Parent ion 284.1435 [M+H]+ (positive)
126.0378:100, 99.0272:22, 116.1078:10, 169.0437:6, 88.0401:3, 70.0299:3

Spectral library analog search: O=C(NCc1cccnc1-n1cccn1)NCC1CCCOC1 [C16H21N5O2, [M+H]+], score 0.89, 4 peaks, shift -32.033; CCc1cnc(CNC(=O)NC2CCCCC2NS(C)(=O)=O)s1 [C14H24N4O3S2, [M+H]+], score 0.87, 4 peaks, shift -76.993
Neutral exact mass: 283.1354
Candidate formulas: C13H21N3O2S (+2.7 ppm), C12H23ClFNO3 (+4.1 ppm), C8H22ClN7S (+5.8 ppm), C10H19F2N3O4 (+6.6 ppm), C15H22ClNO2 (+8.2 ppm); 19 CHNOPSFCl formulas within 10 ppm
Formula: C13H21N3O2S
Main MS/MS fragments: 169.0437 C7H9N2OS+, 126.0378 C6H8NS+, 116.1078 C6H14NO+
Please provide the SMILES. CCc1cnc(CNC(=O)N2CCOCC2CC)s1
Instrument: Bruker timsTOF Pro 2
Which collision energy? 40 eV
CCS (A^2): 168.1
